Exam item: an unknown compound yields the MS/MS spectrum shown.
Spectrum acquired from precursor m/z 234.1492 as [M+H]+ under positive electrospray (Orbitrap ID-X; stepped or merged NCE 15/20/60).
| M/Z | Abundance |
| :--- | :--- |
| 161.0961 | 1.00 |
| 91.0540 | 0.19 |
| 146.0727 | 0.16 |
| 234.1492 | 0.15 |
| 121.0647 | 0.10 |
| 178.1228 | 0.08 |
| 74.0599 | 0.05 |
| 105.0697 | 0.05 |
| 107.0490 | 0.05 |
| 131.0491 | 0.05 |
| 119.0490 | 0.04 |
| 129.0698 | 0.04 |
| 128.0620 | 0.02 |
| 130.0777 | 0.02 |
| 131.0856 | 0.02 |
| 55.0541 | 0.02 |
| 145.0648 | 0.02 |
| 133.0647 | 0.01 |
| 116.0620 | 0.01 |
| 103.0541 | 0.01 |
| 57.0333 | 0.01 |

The [M+H]+ assignment implies a neutral mass of 234.1492 - 1.0073 = 233.1419 Da.
5 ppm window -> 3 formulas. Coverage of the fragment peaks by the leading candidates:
C7H19N7S -1.5 ppm, 1%
C14H19NO2 +1.5 ppm, 100%
C11H20FNO3 -3.4 ppm, 4%
The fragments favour C14H19NO2 (+1.5 ppm; RDBE 6).
Here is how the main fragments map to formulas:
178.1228 C11H16NO+, loss of C3H4O
161.0961 C11H13O+, loss of C3H7NO
146.0727 C10H10O+, loss of C4H10NO
121.0647 C8H9O+, loss of C6H11NO
105.0697 C8H9+, loss of C6H11NO2
91.0540 C7H7+, loss of C7H13NO2; benzyl/tropylium
74.0599 C3H8NO+, loss of C11H12O
Structure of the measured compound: 8-M-PDOT, C14H19NO2, CCC(=O)NC1CCc2cccc(OC)c2C1.
So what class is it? Benzenoids > Tetralins
